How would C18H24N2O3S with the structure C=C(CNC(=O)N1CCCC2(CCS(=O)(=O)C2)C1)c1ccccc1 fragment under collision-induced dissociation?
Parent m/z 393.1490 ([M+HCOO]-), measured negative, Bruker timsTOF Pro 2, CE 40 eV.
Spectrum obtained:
347.1386 (139), 188.0748 (661, C8H14NO2S-), 160.0453 (28, C6H10NO2S-), 158.0604 (999, C10H8NO-), 103.0551 (29, C8H7-), 78.9861 (32, CH3O2S-), 63.9633 (81, O2S-)
CCS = 188.5
